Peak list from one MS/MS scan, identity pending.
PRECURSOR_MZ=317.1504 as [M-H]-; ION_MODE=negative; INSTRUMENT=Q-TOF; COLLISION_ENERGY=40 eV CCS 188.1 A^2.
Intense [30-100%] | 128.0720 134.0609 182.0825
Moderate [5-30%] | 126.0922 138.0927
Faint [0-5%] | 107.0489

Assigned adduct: [M-H]-. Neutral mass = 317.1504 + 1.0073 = 318.1577 Da.
35 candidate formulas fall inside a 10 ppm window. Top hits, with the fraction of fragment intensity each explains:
C17H22N2O4 -0.9 ppm, 100%
C12H23ClN6O2 +1.8 ppm, 100%
C11H23N6O3P +2.4 ppm, 100%
C10H22N8O2S -3.0 ppm, 100%
C13H18N8O2 +7.6 ppm, 100%
The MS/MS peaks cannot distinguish C17H22N2O4 from C13H18N8O2. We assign C17H22N2O4 (-0.9 ppm error, RDBE 8).
Sub-formulas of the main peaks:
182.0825 C9H12NO3-, loss of C8H9NO
138.0927 C8H12NO-, loss of C9H9NO3
134.0609 C8H8NO-, loss of C9H13NO3
128.0720 C6H10NO2-, loss of C11H11NO2
126.0922 C7H12NO-, loss of C10H9NO3
Thus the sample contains 1-{3-[(2-methylphenyl)formamido]propanoyl}piperidine-4-carboxylic acid (C17H22N2O4), drawn as O=C(CCNC(=O)c1ccccc1C)N1CCC(C(=O)O)CC1.
